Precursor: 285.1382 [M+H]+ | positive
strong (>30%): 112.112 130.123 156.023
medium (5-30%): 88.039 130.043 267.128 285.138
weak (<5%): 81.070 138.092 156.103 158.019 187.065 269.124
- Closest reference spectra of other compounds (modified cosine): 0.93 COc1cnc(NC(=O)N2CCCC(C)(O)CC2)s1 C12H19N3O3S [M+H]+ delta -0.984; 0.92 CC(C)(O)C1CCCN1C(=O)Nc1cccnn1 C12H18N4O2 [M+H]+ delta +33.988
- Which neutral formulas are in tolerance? C10H14F2N8 (-0.1 ppm), C13H26Cl2O2 (-0.2 ppm), C12H20N4O2S (+0.8 ppm), C10H25N2O3PS (-5.0 ppm); 25 CHNOPSFCl formulas within 10 ppm
- What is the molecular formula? C12H20N4O2S
- Peak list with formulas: 156.023 C5H6N3OS+, 130.123 C7H16NO+, 112.112 C7H14N+
- Please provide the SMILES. N(C)(CC1(O)CCCC1)C(=O)Nc1nnc(CC)s1
- Instrument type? Bruker timsTOF Pro 2
- CE: 20 eV
- Collision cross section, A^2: 165.0
